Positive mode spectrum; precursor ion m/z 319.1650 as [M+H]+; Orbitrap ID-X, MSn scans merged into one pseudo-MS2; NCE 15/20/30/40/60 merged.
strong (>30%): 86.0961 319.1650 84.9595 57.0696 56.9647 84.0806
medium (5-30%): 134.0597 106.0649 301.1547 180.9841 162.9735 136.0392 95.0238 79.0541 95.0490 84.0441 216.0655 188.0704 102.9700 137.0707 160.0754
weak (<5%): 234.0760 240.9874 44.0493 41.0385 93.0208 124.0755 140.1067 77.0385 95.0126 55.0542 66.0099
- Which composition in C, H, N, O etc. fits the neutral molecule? C17H22N2O4
- Main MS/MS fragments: 301.1547 C17H21N2O3+; 136.0392 C7H6NO2+; 134.0597 C8H8NO+; 106.0649 C7H8N+; 95.0238 C4H3N2O+; 86.0961 C5H12N+; 84.0806 C5H10N+; 57.0696 C4H9+
- How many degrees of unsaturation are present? 8
- Please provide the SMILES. Cc1ccc(NC(=O)C2CC(=O)N(CC(C)C)C2)cc1C(=O)O
